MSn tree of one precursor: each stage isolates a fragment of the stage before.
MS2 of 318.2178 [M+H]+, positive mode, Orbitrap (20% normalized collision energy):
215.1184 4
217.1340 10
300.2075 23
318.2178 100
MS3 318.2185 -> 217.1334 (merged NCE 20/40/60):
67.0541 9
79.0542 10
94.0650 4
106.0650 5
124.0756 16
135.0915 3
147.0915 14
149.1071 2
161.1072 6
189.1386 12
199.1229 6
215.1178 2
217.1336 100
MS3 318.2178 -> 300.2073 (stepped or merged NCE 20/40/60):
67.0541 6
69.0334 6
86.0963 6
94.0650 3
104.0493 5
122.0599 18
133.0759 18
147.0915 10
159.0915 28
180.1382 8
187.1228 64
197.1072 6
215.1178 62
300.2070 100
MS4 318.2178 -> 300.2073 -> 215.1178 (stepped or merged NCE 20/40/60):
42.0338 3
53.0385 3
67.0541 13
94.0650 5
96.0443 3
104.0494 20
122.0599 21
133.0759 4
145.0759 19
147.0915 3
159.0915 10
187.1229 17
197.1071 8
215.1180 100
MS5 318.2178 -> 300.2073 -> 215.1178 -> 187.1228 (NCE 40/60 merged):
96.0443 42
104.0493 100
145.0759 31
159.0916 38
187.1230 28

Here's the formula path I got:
C18H28N3O2+ -(C5H11NO)-> C13H17N2O+
C18H28N3O2+ -(H2O)-> C18H26N3O+ -(C5H11N)-> C13H15N2O+ -(CO)-> C12H15N2+
{"formula": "C18H27N3O2", "smiles": "CC(O)c1cccc(N2CCC(C(=O)N3CCCCC3)CC2)n1"}
